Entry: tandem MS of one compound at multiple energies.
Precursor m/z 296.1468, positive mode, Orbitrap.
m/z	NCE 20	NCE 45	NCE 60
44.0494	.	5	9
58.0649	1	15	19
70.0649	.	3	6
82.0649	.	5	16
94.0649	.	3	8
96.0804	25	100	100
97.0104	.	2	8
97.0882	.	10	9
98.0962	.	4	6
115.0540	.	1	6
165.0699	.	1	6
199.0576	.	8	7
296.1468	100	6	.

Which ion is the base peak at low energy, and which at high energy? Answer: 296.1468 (C19H22NS+) and 96.0804 (C6H10N+), respectively.
PRECURSOR_TYPE: [M+H]+
Major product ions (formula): 96.0804 C6H10N+, 82.0649 C5H8N+, 58.0649 C3H8N+
Provide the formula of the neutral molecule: C19H21NS
Name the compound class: Organoheterocyclic compounds / Cycloheptathiophenes
Structural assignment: s1ccc2c1CCc1ccccc1C2=C1CCN(C)CC1
Name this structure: Pizotifen
